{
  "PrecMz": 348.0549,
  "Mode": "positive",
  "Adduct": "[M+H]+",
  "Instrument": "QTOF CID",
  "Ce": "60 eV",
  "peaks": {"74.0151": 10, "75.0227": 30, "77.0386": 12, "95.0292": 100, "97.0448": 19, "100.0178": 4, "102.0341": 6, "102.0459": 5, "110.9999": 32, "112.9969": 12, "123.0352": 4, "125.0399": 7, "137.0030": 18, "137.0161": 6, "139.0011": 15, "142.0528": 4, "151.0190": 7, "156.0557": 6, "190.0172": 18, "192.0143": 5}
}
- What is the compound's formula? C16H11ClFN3O3
- Can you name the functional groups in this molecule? amide, benzene ring, aryl fluoride, aryl chloride
- Canonical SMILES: O=C(COc1ccc(F)cc1)Nc1nonc1-c1ccc(Cl)cc1
